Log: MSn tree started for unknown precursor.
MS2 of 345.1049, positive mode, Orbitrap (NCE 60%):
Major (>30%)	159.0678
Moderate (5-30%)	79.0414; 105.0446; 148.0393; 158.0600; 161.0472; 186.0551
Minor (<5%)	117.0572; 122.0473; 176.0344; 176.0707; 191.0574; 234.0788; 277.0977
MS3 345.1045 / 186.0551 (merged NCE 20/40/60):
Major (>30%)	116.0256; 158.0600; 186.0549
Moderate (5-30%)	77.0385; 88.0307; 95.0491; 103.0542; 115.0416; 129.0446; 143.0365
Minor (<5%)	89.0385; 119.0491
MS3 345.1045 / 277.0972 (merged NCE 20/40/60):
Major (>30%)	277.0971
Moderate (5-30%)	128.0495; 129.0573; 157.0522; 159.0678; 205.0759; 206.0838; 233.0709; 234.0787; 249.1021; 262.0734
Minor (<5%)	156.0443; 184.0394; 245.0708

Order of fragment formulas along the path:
C18H15F2N2O3+, minus C7H7F2NO gives C11H8NO2+
C18H15F2N2O3+, minus CH2F2O gives C17H13N2O2+
Precursor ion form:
[M+H]+
Molecular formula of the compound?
C18H14F2N2O3
Any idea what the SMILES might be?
COc1ccc2nccc(C(=O)Nc3cccc(OC(F)F)c3)c2c1
